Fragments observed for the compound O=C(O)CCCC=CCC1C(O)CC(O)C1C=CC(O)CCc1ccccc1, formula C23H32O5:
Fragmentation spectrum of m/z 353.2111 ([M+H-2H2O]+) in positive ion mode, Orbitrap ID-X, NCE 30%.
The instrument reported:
mz;intensity %;ion
91.054;45;C7H7+
105.070;32;C8H9+
117.070;43;C9H9+
131.085;100;C10H11+
